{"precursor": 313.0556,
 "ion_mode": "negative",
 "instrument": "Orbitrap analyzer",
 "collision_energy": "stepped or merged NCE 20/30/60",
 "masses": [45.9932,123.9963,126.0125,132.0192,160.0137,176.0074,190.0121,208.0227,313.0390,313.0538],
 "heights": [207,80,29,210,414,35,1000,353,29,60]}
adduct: [M-H]-
precursor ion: C12H8F3N4O3-
formula: C12H9F3N4O3
smiles: Cn1ccc(NC(=O)c2ccc(C(F)(F)F)cc2[N+](=O)[O-])n1
